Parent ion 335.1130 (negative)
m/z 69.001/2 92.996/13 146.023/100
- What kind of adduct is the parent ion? [M-H]-
- Candidate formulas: C18H19ClF2N2 (-0.6 ppm), C16H15F3N4O (+1.4 ppm), C12H24Cl2F2N2O2 (+5.9 ppm); 70 CHNOPSFCl formulas within 10 ppm
- Molecular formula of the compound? C16H15F3N4O
- What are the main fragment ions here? 146.023 C6H3F3N-
- Predicted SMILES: O=C(NC1CCN(c2ccccn2)C1)c1cccnc1C(F)(F)F
- Instrument: Bruker timsTOF Pro 2
- Which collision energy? 60 eV
- CCS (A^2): 176.6
